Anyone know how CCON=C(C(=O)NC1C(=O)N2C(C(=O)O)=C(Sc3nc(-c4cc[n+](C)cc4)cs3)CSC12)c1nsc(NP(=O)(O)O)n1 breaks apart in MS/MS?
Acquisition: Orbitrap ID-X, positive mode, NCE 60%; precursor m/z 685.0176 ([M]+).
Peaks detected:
strong (>30%): 207.005 [C9H7N2S2+] 208.013 209.020 [C9H9N2S2+]
medium (5-30%): 118.065 177.048 [C9H9N2S+] 228.059 229.067
weak (<5%): 262.047
